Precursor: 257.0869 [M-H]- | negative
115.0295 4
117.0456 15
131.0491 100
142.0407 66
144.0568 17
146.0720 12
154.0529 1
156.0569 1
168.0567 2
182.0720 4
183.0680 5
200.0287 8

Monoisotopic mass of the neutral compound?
258.0939
Candidate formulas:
C13H14N4S (+1.0 ppm), C10H20F2OS2 (+7.0 ppm), C9H14N4O5 (-8.7 ppm), C13H11FN4O (+9.6 ppm); 24 CHNOPSFCl formulas within 10 ppm
MolecularFormula:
C13H14N4S
Structure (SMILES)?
Cc1ncc(CN(C)c2nc3ccccc3[nH]2)s1
Which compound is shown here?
N-methyl-N-[(2-methyl-1,3-thiazol-5-yl)methyl]-1H-1,3-benzodiazol-2-amine
Instrument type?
Bruker timsTOF Pro 2
Energy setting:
60 eV
Collision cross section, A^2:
160.7
